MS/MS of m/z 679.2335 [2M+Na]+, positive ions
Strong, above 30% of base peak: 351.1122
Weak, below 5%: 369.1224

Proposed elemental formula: C18H17FN2O3. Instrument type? Bruker timsTOF Pro 2. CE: stepped 20/40/60 eV. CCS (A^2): 263.8.
